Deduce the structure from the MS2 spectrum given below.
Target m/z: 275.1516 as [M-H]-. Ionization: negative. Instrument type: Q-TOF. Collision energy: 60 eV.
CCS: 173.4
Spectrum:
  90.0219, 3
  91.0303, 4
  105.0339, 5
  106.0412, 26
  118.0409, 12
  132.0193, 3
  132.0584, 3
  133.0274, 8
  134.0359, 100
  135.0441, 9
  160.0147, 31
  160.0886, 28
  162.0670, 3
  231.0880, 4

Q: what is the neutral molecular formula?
C14H20N4O2
Suggested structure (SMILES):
CCN(C(C)=O)c1ccc(NC(=O)N2CCCC2)cn1
